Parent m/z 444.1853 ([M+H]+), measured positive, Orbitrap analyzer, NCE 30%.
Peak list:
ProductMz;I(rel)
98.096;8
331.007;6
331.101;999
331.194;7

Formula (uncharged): C24H27ClFN3O2
Canonical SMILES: O=C(CN1CCc2ccccc2C1C(=O)N1CCCCC1)NCc1ccc(F)cc1Cl
Identity: N-[(2-CHLORO-4-FLUOROPHENYL)METHYL]-2-[1-(PIPERIDINE-1-CARBONYL)-1,2,3,4-TETRAHYDROISOQUINOLIN-2-YL]ACETAMIDE
